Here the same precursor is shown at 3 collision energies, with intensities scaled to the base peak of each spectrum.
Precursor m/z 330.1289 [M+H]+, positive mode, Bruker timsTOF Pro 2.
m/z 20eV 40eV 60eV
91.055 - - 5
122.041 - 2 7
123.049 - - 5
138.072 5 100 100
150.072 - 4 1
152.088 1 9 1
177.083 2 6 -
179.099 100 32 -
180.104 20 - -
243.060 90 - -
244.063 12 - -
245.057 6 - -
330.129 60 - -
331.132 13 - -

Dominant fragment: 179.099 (C10H12FN2+) at low energy, 138.072 (C8H9FN+) at high energy.
What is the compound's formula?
C14H20FN3O3S
Structure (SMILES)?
O=S(=O)(N1CCOCC1)N1CCN(c2ccccc2F)CC1
